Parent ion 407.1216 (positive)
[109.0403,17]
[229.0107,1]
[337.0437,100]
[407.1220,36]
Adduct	[M+H]+
Formula	C18H22N4O3S2
Fragments	337.0437 C13H13N4O3S2+, 109.0403 C5H5N2O+
Groups	amide; sulfone; benzene ring; pyrazole; thiazole
Smiles	CCC(CC)n1nc(C)cc1C(=O)Nc1nc2ccc(S(C)(=O)=O)cc2s1
Instrument	Bruker timsTOF Pro 2
Collision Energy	20 eV
Ccs	207.0
